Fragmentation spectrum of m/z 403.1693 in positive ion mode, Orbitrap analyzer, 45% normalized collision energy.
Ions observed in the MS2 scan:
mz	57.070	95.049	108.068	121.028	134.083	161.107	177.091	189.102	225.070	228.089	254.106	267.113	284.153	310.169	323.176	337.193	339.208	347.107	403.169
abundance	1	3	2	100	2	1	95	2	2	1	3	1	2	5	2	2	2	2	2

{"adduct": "[M+H]+", "neutral_mass": "402.1613", "precursor_ion": "C21H27N2O4S+", "fragments": "310.169 C19H22N2O2+; 177.091 C11H13O2+; 121.028 C7H5O2+; 95.049 C6H7O+", "formula": "C21H26N2O4S", "groups": "amide; aniline nitrogen; sulfonamide; benzene ring", "smiles": "CCCCOc1ccc(C(=O)Nc2ccc(N3CCCCS3(=O)=O)cc2)cc1"}
